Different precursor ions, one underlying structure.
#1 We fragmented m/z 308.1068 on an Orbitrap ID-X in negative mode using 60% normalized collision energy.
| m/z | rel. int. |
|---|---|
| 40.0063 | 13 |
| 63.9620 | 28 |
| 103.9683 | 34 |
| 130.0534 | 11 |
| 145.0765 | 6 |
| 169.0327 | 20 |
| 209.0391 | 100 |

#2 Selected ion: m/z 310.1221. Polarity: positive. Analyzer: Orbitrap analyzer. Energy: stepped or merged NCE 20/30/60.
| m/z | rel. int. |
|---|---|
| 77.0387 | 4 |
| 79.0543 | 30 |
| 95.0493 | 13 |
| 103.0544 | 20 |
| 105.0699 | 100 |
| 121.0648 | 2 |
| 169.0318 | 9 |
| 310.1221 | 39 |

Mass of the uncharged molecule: 309.1141 from 308.1068 as [M-H]-, 309.1148 from 310.1221 as [M+H]+.
Question: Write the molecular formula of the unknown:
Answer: C14H19N3O3S
Question: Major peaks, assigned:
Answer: from the [M+H]+ precursor, 169.0318 C8H9O2S+; 105.0699 C8H9+; 103.0544 C8H7+; 79.0543 C6H7+; 77.0387 C6H5+
Question: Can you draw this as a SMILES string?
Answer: CCc1ccccc1S(=O)(=O)Nc1nnc(C(C)(C)C)o1
